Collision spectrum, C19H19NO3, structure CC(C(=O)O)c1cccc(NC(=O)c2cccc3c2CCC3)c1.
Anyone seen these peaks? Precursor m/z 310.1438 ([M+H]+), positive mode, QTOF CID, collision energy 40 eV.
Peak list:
**abundant (30-100%)** 117.070, 143.050, 145.065
**less abundant (5-30%)** 91.055, 115.055, 128.050, 264.139
